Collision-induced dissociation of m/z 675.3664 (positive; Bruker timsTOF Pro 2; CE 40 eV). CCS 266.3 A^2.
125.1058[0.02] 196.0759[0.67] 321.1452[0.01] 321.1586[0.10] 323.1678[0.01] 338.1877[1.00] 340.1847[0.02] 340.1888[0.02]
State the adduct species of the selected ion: [2M+H]+. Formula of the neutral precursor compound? C20H23N3O2. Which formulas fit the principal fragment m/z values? 338.1877 C20H24N3O2+; 321.1586 C20H21N2O2+; 196.0759 C13H10NO+. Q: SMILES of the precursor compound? Cc1c(C(=O)NC2CCCC(C(N)=O)C2)cccc1-c1ccccn1. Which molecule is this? N-(3-carbamoylcyclohexyl)-2-methyl-3-(pyridin-2-yl)benzamide.
